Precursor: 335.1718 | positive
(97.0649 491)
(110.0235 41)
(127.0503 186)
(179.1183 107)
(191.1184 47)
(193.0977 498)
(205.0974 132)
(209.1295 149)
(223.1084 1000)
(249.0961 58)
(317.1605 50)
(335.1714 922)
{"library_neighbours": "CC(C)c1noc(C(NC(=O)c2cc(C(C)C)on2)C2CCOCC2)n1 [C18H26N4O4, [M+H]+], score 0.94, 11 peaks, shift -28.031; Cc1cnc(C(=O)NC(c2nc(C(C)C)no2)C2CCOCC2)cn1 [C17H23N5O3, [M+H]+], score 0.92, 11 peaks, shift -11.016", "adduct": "[M+H]+", "formula": "C16H22N4O4", "fragments": "223.1084 C11H15N2O3+; 209.1295 C11H17N2O2+; 193.0977 C10H13N2O2+; 127.0503 C5H7N2O2+; 97.0649 C6H9O+", "smiles": "Cc1cc(C(=O)NC(c2nc(C(C)C)no2)C2CCOCC2)no1", "instrument": "Bruker timsTOF Pro 2", "collision_energy": "20 eV", "ccs": "180.8"}
